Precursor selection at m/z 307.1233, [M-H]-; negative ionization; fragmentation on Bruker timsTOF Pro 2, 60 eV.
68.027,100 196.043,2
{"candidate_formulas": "C14H20N4O2S (-0.4 ppm), C16H21ClN2O2 (+4.6 ppm), C11H22Cl2N6 (+7.4 ppm), C10H21F4N2O2P (+9.4 ppm); 34 CHNOPSFCl formulas within 10 ppm", "formula": "C14H20N4O2S", "fragments": "68.027 C2H2N3-", "smiles": "CC(C)(C)c1ccc(S(=O)(=O)NCCn2cnnc2)cc1", "name": "4-tert-butyl-N-[2-(4H-1,2,4-triazol-4-yl)ethyl]benzene-1-sulfonamide"}
